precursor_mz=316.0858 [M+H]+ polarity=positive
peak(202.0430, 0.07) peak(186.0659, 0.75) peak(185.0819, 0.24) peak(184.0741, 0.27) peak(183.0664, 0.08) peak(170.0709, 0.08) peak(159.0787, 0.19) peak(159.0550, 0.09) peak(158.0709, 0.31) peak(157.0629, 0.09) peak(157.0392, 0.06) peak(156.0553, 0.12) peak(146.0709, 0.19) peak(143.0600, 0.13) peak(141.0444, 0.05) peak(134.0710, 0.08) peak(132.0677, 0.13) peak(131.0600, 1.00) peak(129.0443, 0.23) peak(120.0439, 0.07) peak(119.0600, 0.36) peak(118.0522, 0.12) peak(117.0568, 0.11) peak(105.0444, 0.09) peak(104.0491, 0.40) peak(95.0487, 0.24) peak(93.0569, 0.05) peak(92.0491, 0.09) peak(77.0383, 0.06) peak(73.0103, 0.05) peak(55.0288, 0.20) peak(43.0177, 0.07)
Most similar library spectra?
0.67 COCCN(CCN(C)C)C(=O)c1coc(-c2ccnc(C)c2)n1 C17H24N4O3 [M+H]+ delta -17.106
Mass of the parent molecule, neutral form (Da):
315.0790
Which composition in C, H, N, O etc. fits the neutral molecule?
C14H13N5O2S
Formula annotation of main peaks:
185.0819 C10H9N4+, 184.0741 C10H8N4+, 183.0664 C10H7N4+, 159.0787 C9H9N3+, 141.0444 C9H5N2+, 77.0383 C6H5+, 73.0103 C3H5S+, 43.0177 C2H3O+
Putative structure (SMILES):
CC(=O)CSc1nnc(-c2cnn(-c3ccccc3)c2N)o1
Which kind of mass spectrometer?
Orbitrap ID-X
CE:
60% (normalized)
